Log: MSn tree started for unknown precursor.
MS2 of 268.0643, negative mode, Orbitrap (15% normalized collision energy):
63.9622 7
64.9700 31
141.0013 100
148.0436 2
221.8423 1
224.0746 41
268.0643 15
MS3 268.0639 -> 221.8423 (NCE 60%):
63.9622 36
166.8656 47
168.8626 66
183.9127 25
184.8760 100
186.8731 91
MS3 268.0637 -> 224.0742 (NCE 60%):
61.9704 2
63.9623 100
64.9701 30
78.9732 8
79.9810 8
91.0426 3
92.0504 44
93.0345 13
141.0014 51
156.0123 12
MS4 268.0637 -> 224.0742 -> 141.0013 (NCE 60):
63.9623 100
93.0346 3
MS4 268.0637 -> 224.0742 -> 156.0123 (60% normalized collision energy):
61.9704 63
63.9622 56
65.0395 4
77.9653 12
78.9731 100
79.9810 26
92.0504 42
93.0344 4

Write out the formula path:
C12H14NO4S- -(CO2)-> C11H14NO2S- -(C5H9N)-> C6H5O2S-
C12H14NO4S- -(CO2)-> C11H14NO2S- -(C5H8)-> C6H6NO2S-
Adduct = [M-H]-
Formula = C12H15NO4S
Smiles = c1ccc(S(=O)(=O)N2CCCCC2)c(C(=O)O)c1
